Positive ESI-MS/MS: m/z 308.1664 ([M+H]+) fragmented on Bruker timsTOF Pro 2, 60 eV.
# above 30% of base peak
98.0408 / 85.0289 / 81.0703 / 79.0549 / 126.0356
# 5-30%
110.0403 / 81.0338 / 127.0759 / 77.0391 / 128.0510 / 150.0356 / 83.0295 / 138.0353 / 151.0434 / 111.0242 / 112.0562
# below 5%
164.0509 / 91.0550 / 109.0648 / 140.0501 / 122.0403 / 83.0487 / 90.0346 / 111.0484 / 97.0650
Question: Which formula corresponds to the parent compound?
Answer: C17H22FNO3
Question: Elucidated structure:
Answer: O=C(CCC1CCCO1)Nc1ccc(F)cc1OCC1CC1
